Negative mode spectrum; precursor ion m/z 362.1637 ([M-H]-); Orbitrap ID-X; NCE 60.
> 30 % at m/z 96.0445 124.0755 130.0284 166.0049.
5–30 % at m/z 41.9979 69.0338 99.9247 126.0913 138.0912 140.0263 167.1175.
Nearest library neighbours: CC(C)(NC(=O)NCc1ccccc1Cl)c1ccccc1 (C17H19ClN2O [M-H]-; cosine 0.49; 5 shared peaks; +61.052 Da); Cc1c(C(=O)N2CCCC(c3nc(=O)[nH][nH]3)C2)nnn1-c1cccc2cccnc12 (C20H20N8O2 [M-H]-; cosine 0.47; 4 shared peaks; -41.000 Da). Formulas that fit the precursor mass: C9H24ClF2N9O2 (+0.1 ppm), C19H26ClN3O2 (-1.0 ppm), C16H29NO6S (-1.6 ppm), C15H27FN3O4P (-3.7 ppm), C16H26FNO7 (+4.5 ppm); 25 CHNOPSFCl formulas within 5 ppm. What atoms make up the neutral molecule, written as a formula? C19H26ClN3O2. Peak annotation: 167.1175 C9H15N2O-; 166.0049 C8H5ClNO-; 138.0912 C8H12NO-; 130.0284 C8H4NO-; 126.0913 C7H12NO-; 124.0755 C7H10NO-; 96.0445 C5H6NO-; 69.0338 C4H5O-. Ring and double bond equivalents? 8. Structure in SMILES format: Cc1ccc(Cl)cc1NC(=O)N1CCC(CC(=O)N2CCCC2)CC1. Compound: N-(5-CHLORO-2-METHYLPHENYL)-4-[2-OXO-2-(PYRROLIDIN-1-YL)ETHYL]PIPERIDINE-1-CARBOXAMIDE.
